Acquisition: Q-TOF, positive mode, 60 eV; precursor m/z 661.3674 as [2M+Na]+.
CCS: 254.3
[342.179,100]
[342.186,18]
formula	C17H25N3O3
fragments	342.179 C17H25N3NaO3+
